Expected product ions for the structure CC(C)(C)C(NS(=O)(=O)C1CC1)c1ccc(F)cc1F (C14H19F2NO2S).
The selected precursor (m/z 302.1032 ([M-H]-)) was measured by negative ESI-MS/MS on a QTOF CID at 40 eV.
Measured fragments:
63.962 36 O2S-
73.009 26
93.015 376 C6H2F-
105.002 999 C3H5O2S-
113.021 269 C6H3F2-
